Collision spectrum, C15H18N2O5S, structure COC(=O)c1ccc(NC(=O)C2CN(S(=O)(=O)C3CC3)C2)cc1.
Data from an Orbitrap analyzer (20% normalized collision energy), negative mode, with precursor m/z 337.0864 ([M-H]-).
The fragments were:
41.0028 19 C2HO-
174.0223 25 C6H8NO3S-
204.0657 100 C11H10NO3-
337.0857 33 C15H17N2O5S-
